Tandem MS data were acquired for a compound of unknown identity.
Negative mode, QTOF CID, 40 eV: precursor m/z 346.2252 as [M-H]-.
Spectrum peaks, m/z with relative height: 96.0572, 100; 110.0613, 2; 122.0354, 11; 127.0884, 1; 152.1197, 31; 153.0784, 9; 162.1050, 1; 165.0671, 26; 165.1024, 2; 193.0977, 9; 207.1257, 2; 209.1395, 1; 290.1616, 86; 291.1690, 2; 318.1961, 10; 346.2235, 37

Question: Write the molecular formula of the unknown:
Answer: C18H29N5O2
Question: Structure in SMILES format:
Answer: Cc1cc(NC(=O)CNC2CCC(=O)NC23CCC3)n(C(C)(C)C)n1
Question: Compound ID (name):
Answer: N-(1-tert-butyl-3-methyl-1H-pyrazol-5-yl)-2-({6-oxo-5-azaspiro[3.5]nonan-9-yl}amino)acetamide
